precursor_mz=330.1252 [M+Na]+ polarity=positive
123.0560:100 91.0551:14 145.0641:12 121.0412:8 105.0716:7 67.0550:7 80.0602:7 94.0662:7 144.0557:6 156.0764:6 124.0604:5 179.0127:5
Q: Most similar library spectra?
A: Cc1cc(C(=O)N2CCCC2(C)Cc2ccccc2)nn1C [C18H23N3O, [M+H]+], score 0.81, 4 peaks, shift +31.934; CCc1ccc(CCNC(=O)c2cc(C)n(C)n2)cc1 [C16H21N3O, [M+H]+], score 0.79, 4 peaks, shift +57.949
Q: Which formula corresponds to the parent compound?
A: C15H21N3O2S
Q: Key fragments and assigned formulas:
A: 123.0560 C6H7N2O+, 121.0412 C6H5N2O+, 91.0551 C7H7+
Q: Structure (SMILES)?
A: CCc1ccc(C(=O)N2CCC(N3CCNC3=O)CC2)s1
Q: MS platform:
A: Bruker timsTOF Pro 2
Q: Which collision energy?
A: 60 eV
Q: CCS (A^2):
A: 176.9
